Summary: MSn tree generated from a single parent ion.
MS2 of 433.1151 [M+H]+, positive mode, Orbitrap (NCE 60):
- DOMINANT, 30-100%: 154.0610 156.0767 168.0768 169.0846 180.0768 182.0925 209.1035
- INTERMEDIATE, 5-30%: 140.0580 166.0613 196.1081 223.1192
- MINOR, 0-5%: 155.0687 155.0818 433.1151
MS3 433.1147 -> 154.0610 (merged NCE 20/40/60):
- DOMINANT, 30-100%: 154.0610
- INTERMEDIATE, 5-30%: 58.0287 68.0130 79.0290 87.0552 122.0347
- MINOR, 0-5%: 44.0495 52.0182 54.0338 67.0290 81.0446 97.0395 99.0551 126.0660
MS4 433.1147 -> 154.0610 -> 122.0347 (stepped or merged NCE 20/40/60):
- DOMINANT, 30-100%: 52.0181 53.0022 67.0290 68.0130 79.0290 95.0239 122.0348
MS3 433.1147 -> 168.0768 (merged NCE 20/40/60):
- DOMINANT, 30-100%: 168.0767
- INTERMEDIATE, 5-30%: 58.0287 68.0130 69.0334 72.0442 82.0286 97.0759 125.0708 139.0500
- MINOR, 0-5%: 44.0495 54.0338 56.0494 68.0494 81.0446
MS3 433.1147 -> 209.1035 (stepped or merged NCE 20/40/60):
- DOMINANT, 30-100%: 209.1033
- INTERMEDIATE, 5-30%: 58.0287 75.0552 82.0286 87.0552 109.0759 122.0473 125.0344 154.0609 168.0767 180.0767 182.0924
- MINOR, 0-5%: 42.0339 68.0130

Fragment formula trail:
C17H20F3N4O4S+ -(C11H12F3NO2S)-> C6H8N3O2+ -(CH4O)-> C5H4N3O+
C17H20F3N4O4S+ -(C10H10F3NO2S)-> C7H10N3O2+
C17H20F3N4O4S+ -(C8H7F3O2S)-> C9H13N4O2+
Q: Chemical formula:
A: C17H19F3N4O4S
Q: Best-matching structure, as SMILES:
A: N1(c2cc(OC)nc(OC)n2)CCN(S(=O)(=O)c2ccc(C(F)(F)F)cc2)CC1
